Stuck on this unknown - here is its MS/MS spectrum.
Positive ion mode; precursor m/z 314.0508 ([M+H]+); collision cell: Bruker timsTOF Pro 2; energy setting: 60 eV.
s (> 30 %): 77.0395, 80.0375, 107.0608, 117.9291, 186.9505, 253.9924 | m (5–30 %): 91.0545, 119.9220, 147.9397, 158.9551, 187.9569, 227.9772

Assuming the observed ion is [M+H]+, M is 314.0508 - 1.0073 = 313.0435 Da.
The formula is C12H16BrN3O2 (+3.0 ppm, RDBE 6).
Formulas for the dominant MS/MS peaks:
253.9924 C9H9BrN3O+, loss of C3H8O
227.9772 C7H7BrN3O+, loss of C5H10O
186.9505 C5H4BrN2O+, loss of C7H13NO
158.9551 C4H4BrN2+, loss of C8H13NO2
91.0545 C7H7+, loss of C5H10BrN3O2
80.0375 C4H4N2+, loss of C8H13BrNO2
77.0395 C6H5+, loss of C6H12BrN3O2
Fragmentation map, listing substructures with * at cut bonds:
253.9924 *C1(*)CCN(c2ncc(Br)c(OC)n2)C1
186.9505 *c1ncc(Br)c(OC)n1
158.9551 *c1ncc(Br)c(*)n1
Matched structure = 1-(5-bromo-4-methoxypyrimidin-2-yl)-3-cyclopropylpyrrolidin-3-ol, C12H16BrN3O2, COc1nc(N2CCC(O)(C3CC3)C2)ncc1Br
